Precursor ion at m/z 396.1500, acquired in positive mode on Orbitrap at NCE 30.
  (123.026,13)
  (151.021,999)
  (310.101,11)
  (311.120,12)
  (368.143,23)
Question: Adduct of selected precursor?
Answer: [M+H]+
Question: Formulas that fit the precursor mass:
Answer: C14H27Cl2N7S (+0.4 ppm), C14H20F3N5O5 (+2.7 ppm), C20H21N5O2S (+2.9 ppm), C11H25Cl2F2N7O2 (+3.1 ppm); 62 CHNOPSFCl formulas within 5 ppm
Question: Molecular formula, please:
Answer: C20H21N5O2S
Question: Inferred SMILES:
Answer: CSc1ccccc1C(=O)N1CCN(c2ccc3nnn(C)c(=O)c3c2)CC1
